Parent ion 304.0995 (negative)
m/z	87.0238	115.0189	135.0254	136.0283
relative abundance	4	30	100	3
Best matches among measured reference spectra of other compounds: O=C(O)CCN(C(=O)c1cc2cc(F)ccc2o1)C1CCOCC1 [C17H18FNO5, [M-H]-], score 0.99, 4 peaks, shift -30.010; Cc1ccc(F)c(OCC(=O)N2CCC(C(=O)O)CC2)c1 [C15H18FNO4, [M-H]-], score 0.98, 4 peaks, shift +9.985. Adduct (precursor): [M-H]-. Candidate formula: C16H16FNO4. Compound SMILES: CC(CN(C(=O)c1cc2cc(F)ccc2o1)C1CC1)C(=O)O. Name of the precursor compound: 3-[N-cyclopropyl-1-(5-fluoro-1-benzofuran-2-yl)formamido]-2-methylpropanoic acid. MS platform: Bruker timsTOF Pro 2. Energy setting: 60 eV. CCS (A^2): 173.5.
